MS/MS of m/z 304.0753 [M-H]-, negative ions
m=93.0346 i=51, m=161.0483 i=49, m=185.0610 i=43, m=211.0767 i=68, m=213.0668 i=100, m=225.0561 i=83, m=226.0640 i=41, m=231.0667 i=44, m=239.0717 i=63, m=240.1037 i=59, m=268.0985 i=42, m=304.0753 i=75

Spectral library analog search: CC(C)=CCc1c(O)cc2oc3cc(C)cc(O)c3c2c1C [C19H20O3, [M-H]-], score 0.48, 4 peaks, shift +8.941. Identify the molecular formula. C16H16ClNO3. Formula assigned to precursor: C16H15ClNO3-. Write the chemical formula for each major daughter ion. 239.0717 C15H11O3-; 225.0561 C14H9O3-; 211.0767 C14H11O2-. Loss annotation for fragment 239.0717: CH4ClN. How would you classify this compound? Organoheterocyclic compounds > Benzazepines. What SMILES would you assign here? Oc1ccc(C2CNCCc3c2cc(O)c(O)c3Cl)cc1. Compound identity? fenoldopam. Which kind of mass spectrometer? Orbitrap ID-X. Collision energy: NCE 45%.
